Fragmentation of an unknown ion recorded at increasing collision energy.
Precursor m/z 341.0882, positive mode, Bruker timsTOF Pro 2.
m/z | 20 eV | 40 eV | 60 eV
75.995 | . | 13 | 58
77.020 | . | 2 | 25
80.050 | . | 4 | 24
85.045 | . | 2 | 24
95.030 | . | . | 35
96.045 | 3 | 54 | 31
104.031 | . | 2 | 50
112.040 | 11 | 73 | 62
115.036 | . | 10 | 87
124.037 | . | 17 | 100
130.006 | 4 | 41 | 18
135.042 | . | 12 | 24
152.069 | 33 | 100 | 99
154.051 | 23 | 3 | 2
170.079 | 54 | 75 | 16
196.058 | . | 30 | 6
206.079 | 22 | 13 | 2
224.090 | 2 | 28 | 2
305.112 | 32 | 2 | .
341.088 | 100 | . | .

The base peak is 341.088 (C13H17ClF3N2O3+) when the collision energy is low and 124.037 (C4H5F3N+) when it is high.
{"adduct": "[M+H]+", "fragments": "305.112 C13H16F3N2O3+, 224.090 C9H13F3NO2+, 206.079 C9H11F3NO+, 196.058 C7H9F3NO2+, 170.079 C6H11F3NO+, 152.069 C6H9F3N+, 135.042 C6H6F3+, 130.006 C5H5ClNO+", "formula": "C13H16ClF3N2O3", "smiles": "Cc1noc(Cl)c1CCC(=O)N1CCCC(O)(C(F)(F)F)C1"}
